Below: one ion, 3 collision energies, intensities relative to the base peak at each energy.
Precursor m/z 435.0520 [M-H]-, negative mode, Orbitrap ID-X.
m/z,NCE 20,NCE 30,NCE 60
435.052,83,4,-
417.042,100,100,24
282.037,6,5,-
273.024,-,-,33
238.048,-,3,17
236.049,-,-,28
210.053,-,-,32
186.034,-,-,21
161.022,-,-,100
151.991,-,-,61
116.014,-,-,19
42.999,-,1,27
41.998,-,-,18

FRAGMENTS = 417.042 C19H10BClF3N2O3-; 151.991 C7H3ClNO-; 41.998 CNO-
FORMULA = C19H13BClF3N2O4
SMILES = c1cc(C(F)(F)F)ccc1Oc1ccc(C(=O)Nc2ccc(Cl)cc2B(O)O)cn1
NAME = HSL-IN-1
